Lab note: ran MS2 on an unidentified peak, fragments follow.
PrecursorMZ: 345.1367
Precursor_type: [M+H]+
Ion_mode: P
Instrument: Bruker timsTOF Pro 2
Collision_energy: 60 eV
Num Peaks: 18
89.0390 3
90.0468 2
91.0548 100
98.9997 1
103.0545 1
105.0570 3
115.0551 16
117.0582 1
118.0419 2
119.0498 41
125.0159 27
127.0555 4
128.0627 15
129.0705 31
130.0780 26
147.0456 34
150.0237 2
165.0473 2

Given [M+H]+, one obtains M = 345.1367 - 1.0073 = 344.1294 Da.
Formula: C19H21ClN2O2, +0.8 ppm, RDBE 10 (one of 72 candidates at 10 ppm).
Main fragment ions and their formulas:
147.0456 C9H7O2+, loss of C10H15ClN2
130.0780 C10H10+, loss of C9H12ClN2O2
129.0705 C10H9+, loss of C9H13ClN2O2
128.0627 C10H8+, loss of C9H14ClN2O2
127.0555 C10H7+, loss of C9H15ClN2O2
125.0159 C7H6Cl+, loss of C12H16N2O2; chlorobenzyl
119.0498 C8H7O+, loss of C11H15ClN2O
115.0551 C9H7+, loss of C10H15ClN2O2
91.0548 C7H7+, loss of C12H15ClN2O2; benzyl/tropylium
Which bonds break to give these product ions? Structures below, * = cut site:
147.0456 *C(=O)c1cccc(C(*)CO)c1
125.0159 *C(*)c1ccc(Cl)cc1
119.0498 *c1cccc(C(*)CO)c1
Formula C19H21ClN2O2 - structure NC(CO)c1cccc(C(=O)N2CCCC2c2ccc(Cl)cc2)c1.
